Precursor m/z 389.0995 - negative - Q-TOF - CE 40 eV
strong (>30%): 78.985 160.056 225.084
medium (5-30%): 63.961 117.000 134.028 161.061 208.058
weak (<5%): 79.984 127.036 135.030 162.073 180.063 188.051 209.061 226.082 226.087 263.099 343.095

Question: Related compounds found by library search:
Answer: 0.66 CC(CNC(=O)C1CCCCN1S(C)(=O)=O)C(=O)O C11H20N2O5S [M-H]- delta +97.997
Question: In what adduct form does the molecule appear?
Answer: [M+HCOO]-
Question: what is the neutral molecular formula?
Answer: C15H18F2N2O3S
Question: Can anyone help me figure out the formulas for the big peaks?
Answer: 225.084 C11H11F2N2O-, 208.058 C11H8F2NO-, 160.056 C10H7FN-, 134.028 C4H8NO2S-, 127.036 C7H5F2-, 78.985 CH3O2S-, 63.961 O2S-
Question: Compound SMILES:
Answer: O=C(NC1CCS(=O)(=O)C1)NC1CCCc2c(F)cc(F)cc21
